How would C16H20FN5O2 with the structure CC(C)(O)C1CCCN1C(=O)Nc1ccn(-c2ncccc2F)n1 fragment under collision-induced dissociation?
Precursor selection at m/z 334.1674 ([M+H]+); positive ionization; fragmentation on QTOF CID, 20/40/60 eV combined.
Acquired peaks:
84.0821[5] C5H10N+|95.0868[6] C7H11+|96.0255[8] C5H3FN+|96.0827[5] C6H10N+|97.0894[5] C6H11N+|112.1131[47] C7H14N+|122.0411[3]|130.1234[16] C7H16NO+|134.0411[5]|135.0489[3]|137.0515[4]|149.0522[13]|156.1031[2] C8H14NO2+|162.0472[2] C8H5FN3+|179.0737[28] C8H8FN4+|205.0532[100] C9H6FN4O+|222.0794[6] C9H9FN5O+|234.0796[2] C10H9FN5O+|316.1580[41] C16H19FN5O+|334.1685[23] C16H21FN5O2+
CCS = 177.0
